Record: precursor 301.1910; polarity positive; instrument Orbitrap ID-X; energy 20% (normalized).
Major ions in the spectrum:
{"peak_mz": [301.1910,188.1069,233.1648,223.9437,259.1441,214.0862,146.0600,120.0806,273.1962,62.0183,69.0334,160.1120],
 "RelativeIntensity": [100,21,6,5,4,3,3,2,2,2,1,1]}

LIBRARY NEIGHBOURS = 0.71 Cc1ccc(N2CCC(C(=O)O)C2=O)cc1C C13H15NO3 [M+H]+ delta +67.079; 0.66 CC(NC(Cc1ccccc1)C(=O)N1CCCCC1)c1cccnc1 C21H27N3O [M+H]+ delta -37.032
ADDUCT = [M+H]+
FORMULA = C18H24N2O2
NEUTRAL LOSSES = C3H6 (propene) to 259.1441
NAME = 1-CYCLOPROPANECARBONYL-N-(3-METHYLBUTYL)-2,3-DIHYDRO-1H-INDOLE-4-CARBOXAMIDE
SMILES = CC(C)CCNC(=O)c1cccc2c1CCN2C(=O)C1CC1
